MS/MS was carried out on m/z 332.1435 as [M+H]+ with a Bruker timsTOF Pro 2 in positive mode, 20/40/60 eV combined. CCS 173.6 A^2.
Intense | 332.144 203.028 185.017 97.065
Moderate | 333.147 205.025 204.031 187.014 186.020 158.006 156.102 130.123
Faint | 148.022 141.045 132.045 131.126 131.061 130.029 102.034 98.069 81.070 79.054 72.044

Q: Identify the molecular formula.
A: C17H21N3O2S
Q: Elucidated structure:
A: CN(CC1CCCOC1)C(=O)Nc1csnc1-c1ccccc1
Q: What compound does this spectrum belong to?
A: 1-methyl-1-[(oxan-3-yl)methyl]-3-(3-phenyl-1,2-thiazol-4-yl)urea
